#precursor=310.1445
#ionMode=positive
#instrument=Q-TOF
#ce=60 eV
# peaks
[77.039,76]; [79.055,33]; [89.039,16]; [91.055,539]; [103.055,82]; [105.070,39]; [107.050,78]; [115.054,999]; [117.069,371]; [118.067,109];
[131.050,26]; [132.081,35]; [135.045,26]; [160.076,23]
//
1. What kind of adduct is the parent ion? [M+H]+
2. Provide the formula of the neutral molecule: C19H19NO3
3. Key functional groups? carboxylic acid; amide; benzene ring
4. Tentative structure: N1(C(=O)CCc2ccc(C(=O)O)cc2)Cc2ccccc2C1C
